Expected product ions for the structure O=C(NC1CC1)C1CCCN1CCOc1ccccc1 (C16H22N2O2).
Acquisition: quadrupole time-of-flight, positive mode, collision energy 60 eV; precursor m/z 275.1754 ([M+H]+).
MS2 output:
**above 30% of base peak** 77.0389 / 96.0814
**5-30%** 68.0500 / 82.0653 / 91.0547 / 93.0702 / 103.0545 / 121.0654 / 190.1231
**below 5%** 69.0578 / 70.0650
